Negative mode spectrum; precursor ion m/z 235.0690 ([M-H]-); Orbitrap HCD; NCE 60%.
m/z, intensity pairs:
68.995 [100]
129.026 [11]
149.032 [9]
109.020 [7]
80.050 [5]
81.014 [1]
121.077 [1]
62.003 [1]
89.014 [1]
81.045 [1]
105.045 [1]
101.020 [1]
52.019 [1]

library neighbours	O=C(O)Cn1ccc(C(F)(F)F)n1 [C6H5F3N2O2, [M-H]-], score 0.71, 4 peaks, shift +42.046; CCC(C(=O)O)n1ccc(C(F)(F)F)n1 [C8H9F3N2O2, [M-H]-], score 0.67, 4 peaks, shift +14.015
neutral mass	236.0773
formula	C9H11F3N2O2
fragments	149.032 C5H4F3N2-; 129.026 C5H3F2N2-; 109.020 C5H2FN2-; 68.995 CF3-
groups	carboxylic acid; pyrazole; trifluoromethyl
smiles	C(C)(C)(C(=O)O)n1cc(C)c(C(F)(F)F)n1
